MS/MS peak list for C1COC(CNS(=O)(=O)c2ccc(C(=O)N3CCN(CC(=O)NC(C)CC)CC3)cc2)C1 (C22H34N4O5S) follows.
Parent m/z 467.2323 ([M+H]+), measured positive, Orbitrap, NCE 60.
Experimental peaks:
56.049 4 C3H6N+
70.065 4 C4H8N+
71.049 3 C4H7O+
95.049 5 C6H7O+
98.060 3 C5H8NO+
99.091 17 C5H11N2+
105.033 100 C7H5O+
120.044 5 C7H6NO+
121.028 7
146.060 3 C9H8NO+
204.102 37
268.064 23 C12H14NO4S+
